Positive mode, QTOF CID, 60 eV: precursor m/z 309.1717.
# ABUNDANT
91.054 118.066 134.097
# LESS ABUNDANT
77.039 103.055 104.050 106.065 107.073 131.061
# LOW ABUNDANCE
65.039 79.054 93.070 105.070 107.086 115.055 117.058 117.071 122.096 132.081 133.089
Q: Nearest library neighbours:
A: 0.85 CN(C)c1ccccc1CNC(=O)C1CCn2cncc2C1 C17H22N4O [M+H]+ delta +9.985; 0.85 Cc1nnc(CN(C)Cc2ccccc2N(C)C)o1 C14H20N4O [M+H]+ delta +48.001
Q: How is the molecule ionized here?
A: [M+H]+
Q: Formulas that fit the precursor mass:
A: C18H20N4O (+2.3 ppm), C16H25N2O2P (-3.1 ppm), C15H24N4OS (-8.6 ppm); 25 CHNOPSFCl formulas within 10 ppm
Q: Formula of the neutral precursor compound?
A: C18H20N4O
Q: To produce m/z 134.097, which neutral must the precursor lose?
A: C9H9N3O
Q: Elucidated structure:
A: CN(C)c1ccccc1CNC(=O)Cn1ncc2ccccc21
